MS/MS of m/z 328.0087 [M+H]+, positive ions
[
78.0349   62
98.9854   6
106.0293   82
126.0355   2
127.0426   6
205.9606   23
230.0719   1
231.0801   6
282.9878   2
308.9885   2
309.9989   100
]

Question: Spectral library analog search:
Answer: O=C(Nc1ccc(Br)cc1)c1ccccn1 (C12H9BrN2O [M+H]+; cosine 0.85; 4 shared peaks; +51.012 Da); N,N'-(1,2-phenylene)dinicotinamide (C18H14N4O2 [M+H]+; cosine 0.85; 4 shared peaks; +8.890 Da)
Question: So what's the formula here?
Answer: C15H10BrN3O
Question: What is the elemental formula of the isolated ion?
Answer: C15H11BrN3O+
Question: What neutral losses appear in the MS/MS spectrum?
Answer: H2O (water) to 309.9989
Question: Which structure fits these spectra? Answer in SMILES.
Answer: O=C(Nc1ccc(Br)c2cccnc12)c1cccnc1
Question: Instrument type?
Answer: Bruker timsTOF Pro 2
Question: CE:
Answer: 40 eV
Question: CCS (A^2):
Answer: 162.9
